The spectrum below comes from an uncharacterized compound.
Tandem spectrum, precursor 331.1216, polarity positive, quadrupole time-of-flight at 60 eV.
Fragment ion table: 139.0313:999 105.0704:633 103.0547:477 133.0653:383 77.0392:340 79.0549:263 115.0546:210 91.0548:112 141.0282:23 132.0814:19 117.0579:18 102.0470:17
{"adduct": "[M+H]+", "neutral_mass": "330.1135", "precursor_ion": "C18H20ClN2O2+", "fragments": "139.0313 C8H8Cl+, 133.0653 C9H9O+, 105.0704 C8H9+, 103.0547 C8H7+, 77.0392 C6H5+", "diagnostic_ions": "91.0548 = benzyl/tropylium, 77.0392 = phenyl", "formula": "C18H19ClN2O2", "rdbe": "10", "groups": "alcohol, urea, benzene ring, aryl chloride", "smiles": "Cc1cc(CNC(=O)NC2c3ccccc3CC2O)ccc1Cl", "name": "1-[(4-chloro-3-methylphenyl)methyl]-3-(2-hydroxy-2,3-dihydro-1H-inden-1-yl)urea"}
